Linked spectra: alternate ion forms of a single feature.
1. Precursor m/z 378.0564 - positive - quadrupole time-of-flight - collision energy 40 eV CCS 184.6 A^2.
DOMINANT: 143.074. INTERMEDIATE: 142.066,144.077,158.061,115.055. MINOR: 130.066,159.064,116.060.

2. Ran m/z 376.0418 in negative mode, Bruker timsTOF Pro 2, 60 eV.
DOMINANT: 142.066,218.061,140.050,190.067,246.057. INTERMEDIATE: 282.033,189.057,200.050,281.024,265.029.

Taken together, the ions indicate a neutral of 377.0491 from 378.0564 as [M+H]+, 377.0491 from 376.0418 as [M-H]-.
formula	C18H16ClNO4S
fragments	from the [M+H]+ precursor, 143.074 C10H9N+; 142.066 C10H8N+
smiles	COc1cc(S(=O)(=O)Nc2cccc3ccccc23)c(OC)cc1Cl
